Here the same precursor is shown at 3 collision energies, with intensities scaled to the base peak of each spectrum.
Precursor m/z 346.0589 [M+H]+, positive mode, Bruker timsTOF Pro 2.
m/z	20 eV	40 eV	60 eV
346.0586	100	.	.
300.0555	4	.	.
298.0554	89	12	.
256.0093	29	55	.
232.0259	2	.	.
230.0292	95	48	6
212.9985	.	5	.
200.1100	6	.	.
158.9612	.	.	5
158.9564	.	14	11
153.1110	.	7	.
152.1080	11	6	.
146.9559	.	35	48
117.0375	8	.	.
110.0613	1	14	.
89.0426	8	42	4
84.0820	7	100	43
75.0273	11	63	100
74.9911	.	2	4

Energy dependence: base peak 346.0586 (C13H21BrN3OS+) at low CE -> 75.0273 (C3H7S+) at high CE.
Key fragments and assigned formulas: 298.0554 C12H17BrN3O+, 256.0093 C9H11BrN3O+, 230.0292 C8H13BrN3+, 158.9564 C4H4BrN2+, 152.1080 C9H14NO+, 146.9559 C3H4BrN2+, 110.0613 C6H8NO+, 89.0426 C4H9S+. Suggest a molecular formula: C13H20BrN3OS. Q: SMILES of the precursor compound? CSC(C)CC(=O)N1CCC(n2cc(Br)cn2)CC1. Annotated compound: 1-[4-(4-bromo-1H-pyrazol-1-yl)piperidin-1-yl]-3-(methylsulfanyl)butan-1-one.
